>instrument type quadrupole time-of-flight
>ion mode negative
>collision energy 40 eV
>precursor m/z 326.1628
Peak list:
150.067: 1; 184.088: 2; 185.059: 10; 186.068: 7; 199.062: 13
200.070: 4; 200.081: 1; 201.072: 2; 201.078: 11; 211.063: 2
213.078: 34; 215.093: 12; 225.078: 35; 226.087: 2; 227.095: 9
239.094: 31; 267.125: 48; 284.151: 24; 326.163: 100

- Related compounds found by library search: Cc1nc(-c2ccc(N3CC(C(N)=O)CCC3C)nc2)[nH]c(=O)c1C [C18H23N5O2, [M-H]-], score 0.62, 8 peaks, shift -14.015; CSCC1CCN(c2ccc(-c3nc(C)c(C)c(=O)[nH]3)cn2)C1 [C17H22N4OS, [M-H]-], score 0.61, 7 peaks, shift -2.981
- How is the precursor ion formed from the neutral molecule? [M-H]-
- Formulas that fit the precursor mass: C17H21N5O2 (+1.7 ppm), C16H26ClN3O2 (-3.9 ppm), C15H20F3N5 (+9.2 ppm); 30 CHNOPSFCl formulas within 10 ppm
- Molecular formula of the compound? C17H21N5O2
- Deduce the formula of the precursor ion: C17H20N5O2-
- Can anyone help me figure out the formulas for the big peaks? 284.151 C15H18N5O-; 267.125 C15H15N4O-; 239.094 C13H11N4O-; 225.078 C12H9N4O-; 215.093 C11H11N4O-; 213.078 C11H9N4O-; 201.078 C10H9N4O-; 199.062 C10H7N4O-
- Observed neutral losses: C2H2O (ketene) to 284.151
- Functional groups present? amide; pyridine; piperidine; pyrimidine
- Please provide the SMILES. CC(=O)NC1CCCN(c2ccc(-c3nc(C)cc(=O)[nH]3)cn2)C1
